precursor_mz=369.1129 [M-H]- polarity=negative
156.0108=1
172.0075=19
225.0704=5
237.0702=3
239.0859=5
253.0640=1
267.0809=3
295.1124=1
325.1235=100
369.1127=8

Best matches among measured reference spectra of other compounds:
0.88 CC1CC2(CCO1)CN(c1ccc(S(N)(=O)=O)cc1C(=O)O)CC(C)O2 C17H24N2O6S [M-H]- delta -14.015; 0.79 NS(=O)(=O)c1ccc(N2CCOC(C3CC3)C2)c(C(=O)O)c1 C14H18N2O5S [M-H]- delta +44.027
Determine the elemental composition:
C16H22N2O6S
Product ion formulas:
325.1235 C15H21N2O4S-, 239.0859 C11H15N2O2S-, 225.0704 C10H13N2O2S-, 172.0075 C6H6NO3S-
Structure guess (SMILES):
c1cc(N2CC(CC)OC3(CCOC3)C2)c(C(=O)O)cc1S(N)(=O)=O
What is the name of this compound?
2-{7-ethyl-2,6-dioxa-9-azaspiro[4.5]decan-9-yl}-5-sulfamoylbenzoic acid
Instrument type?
Bruker timsTOF Pro 2
Energy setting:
20 eV
CCS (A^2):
189.6
